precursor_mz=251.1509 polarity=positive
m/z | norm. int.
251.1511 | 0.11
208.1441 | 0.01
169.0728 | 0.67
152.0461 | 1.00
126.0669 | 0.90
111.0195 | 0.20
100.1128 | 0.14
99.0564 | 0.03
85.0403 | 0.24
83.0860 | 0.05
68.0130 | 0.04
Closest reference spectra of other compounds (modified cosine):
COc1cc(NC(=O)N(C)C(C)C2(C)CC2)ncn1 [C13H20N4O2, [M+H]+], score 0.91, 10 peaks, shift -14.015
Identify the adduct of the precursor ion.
[M+H]+
Q: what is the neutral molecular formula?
C12H18N4O2
Name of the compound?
3-[(1-ethylcyclopropyl)methyl]-1-(6-methoxypyrimidin-4-yl)urea
2D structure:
CCC1(CNC(=O)Nc2cc(OC)ncn2)CC1
MS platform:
Bruker timsTOF Pro 2
CE:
stepped 20/40/60 eV
Collision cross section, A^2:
161.9
